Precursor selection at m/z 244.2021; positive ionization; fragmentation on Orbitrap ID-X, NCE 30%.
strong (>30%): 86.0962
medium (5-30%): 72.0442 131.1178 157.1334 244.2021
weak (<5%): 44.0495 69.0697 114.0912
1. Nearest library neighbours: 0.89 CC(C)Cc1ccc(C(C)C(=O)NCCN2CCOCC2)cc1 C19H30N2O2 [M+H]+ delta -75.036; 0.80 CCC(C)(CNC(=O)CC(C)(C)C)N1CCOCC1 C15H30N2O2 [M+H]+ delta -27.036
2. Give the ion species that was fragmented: [M+H]+
3. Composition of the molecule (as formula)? C12H25N3O2
4. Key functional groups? amide; primary amine; tertiary amine; morpholine
5. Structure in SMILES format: CCC(C)C(N)C(=O)NCCN1CCOCC1
6. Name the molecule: (2S,3S)-2-Amino-3-methyl-N-(2-morpholinoethyl)pentanamide
